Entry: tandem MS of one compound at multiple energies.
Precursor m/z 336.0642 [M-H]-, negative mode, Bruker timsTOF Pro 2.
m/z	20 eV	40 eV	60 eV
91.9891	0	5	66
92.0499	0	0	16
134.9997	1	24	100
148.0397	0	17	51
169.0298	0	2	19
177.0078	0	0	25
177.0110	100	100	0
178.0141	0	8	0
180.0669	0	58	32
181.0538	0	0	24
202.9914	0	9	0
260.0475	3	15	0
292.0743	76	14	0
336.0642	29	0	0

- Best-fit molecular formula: C16H16ClNO5
- Report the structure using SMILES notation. COCCN(CC(=O)O)C(=O)c1ccc(-c2ccccc2Cl)o1
